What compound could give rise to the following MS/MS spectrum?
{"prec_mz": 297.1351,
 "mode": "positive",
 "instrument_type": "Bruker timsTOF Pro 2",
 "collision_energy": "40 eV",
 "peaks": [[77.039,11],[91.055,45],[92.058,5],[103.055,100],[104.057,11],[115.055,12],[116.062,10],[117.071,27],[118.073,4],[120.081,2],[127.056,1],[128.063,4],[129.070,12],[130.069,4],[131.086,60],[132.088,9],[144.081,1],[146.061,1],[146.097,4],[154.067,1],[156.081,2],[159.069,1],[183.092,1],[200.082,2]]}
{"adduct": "[M+H]+", "neutral_mass": "296.1273", "precursor_ion": "C16H17N4O2+", "formula": "C16H16N4O2", "groups": "benzene ring", "smiles": "c1ccccc1C1(c2nc(Cc3noc(C)n3)no2)CCC1"}
